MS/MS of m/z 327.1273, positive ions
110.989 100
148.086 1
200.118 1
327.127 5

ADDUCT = [M+H]+
FORMULA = C17H18N4OS
GROUPS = amide; pyridine; pyrrolidine; thiophene; imidazole
SMILES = CCn1c(C2CCN(C(=O)c3ccsc3)C2)nc2cccnc21
NAME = 3-{3-ETHYL-3H-IMIDAZO[4,5-B]PYRIDIN-2-YL}-1-(THIOPHENE-3-CARBONYL)PYRROLIDINE
INSTRUMENT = Orbitrap ID-X
COLLISION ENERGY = NCE 45
